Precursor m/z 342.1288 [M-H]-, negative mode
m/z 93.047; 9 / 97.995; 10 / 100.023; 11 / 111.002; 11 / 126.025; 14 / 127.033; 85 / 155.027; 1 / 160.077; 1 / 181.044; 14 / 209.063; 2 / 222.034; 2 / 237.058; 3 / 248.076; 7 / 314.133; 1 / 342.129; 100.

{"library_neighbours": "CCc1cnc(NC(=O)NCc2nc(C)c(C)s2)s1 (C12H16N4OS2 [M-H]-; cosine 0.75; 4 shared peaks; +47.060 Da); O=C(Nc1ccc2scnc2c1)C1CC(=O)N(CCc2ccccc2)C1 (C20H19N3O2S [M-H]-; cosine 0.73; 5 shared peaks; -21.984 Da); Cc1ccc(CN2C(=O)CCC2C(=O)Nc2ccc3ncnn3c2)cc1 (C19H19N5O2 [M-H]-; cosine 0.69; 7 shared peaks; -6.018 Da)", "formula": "C18H21N3O2S", "precursor_ion": "C18H20N3O2S-", "groups": "amide, lactam, benzene ring, thiazole", "smiles": "CCc1ncsc1NC(=O)C1CCC(=O)N1Cc1ccc(C)cc1", "instrument": "Bruker timsTOF Pro 2", "collision_energy": "40 eV", "ccs": "185.3"}
